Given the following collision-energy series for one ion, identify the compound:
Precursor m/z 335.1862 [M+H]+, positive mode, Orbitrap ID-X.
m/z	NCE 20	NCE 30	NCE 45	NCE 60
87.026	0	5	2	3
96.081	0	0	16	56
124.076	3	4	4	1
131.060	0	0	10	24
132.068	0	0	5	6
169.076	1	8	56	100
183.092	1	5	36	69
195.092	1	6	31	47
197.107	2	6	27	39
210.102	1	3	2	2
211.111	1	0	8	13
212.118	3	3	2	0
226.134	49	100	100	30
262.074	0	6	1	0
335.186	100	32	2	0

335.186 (C20H23N4O+) dominates at low energy and 169.076 (C11H9N2+) at high energy.
Fragments	226.134 C14H16N3+; 197.107 C13H13N2+; 195.092 C13H11N2+; 183.092 C12H11N2+; 169.076 C11H9N2+; 131.060 C8H7N2+; 96.081 C6H10N+
Formula	C20H22N4O
Smiles	c1cnc2nc(C3CCN(Cc4cc(C5CC5)on4)CC3)ccc2c1
Name	2-{1-[(5-cyclopropyl-1,2-oxazol-3-yl)methyl]piperidin-4-yl}-1,8-naphthyridine
